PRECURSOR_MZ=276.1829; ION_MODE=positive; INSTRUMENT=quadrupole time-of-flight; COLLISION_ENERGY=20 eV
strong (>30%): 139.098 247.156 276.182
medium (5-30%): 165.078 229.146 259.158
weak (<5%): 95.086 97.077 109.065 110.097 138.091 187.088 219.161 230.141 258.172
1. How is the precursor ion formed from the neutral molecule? [M+H]+
2. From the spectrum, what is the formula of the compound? C14H21N5O
3. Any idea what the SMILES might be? O=C(Nc1cc2n(n1)CCNC2)C1NCC12CCCC2
